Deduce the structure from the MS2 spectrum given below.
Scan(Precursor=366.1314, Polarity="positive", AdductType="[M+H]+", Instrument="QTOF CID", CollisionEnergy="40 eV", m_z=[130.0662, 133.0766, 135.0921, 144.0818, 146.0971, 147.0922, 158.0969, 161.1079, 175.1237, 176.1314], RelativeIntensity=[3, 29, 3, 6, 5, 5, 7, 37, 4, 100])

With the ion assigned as [M+H]+, the free molecule has mass 366.1314 - 1.0073 = 365.1241.
Formula: C17H23N3O2S2, +2.6 ppm, RDBE 8 (one of 96 candidates at 10 ppm).
Can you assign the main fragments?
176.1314 C11H16N2+, loss of C6H8NO2S2
161.1079 C10H13N2+, loss of C7H11NO2S2
158.0969 C11H12N+, loss of C6H12N2O2S2
147.0922 C9H11N2+, loss of C8H13NO2S2
146.0971 C10H12N+, loss of C7H12N2O2S2
144.0818 C10H10N+, loss of C7H14N2O2S2
133.0766 C8H9N2+, loss of C9H15NO2S2
Best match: 1-{[2-(methanesulfonylmethyl)-1,3-thiazol-4-yl]methyl}-2,5-dimethyl-2,3,4,5-tetrahydro-1H-1,5-benzodiazepine (C17H23N3O2S2), SMILES CC1CCN(C)c2ccccc2N1Cc1csc(CS(C)(=O)=O)n1
